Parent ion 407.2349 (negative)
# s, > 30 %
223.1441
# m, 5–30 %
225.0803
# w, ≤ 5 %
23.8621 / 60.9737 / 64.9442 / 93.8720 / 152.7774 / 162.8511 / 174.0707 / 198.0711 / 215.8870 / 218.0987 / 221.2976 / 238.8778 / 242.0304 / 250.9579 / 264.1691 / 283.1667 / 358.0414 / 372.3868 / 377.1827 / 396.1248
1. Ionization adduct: [M+HCOO]-
2. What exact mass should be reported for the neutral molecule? 362.2370
3. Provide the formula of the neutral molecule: C21H31FN2O2
4. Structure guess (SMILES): CC(C)(CNC(=O)NC1CCC2(CCOCC2)CC1)c1cccc(F)c1
5. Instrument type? Bruker timsTOF Pro 2
6. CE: 40 eV
7. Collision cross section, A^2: 205.4
